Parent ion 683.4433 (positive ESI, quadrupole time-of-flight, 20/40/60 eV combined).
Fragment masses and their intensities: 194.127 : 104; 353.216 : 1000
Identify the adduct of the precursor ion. [2M+Na]+
Which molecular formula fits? C15H30N4O4
Groups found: methoxy; urea; piperidine
Top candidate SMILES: CNC(=O)NCC1CCCCN1C(=O)NC(CCOC)COC
Q: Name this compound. N-(1,4-dimethoxybutan-2-yl)-2-{[(methylcarbamoyl)amino]methyl}piperidine-1-carboxamide
